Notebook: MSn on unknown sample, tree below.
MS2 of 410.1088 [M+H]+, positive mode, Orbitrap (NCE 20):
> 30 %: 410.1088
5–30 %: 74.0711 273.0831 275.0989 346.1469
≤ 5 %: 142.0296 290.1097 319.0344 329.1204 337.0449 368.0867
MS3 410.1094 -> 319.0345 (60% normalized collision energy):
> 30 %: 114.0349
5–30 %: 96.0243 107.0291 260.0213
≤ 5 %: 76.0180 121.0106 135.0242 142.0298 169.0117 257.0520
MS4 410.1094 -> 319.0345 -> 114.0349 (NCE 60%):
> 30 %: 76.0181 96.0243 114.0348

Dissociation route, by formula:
C17H18F2N5O3S+ -(C2H9N3O)-> C15H9F2N2O2S+
- So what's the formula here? C17H17F2N5O3S
- Compound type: Anilides
- Output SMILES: CN1C(N)=NC(C)(c2cc(NC(=O)c3ccc(F)cn3)ccc2F)CS1(=O)=O
- Compound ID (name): Verubecestat
